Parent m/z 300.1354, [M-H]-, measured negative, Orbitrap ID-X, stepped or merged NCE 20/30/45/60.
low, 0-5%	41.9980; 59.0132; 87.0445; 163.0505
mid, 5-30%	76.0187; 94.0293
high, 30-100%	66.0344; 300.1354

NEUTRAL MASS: 301.1426
FORMULA: C16H19N3O3
SMILES: O=C(NCCn1cccc1)c1ccc(OC2CCOC2)nc1
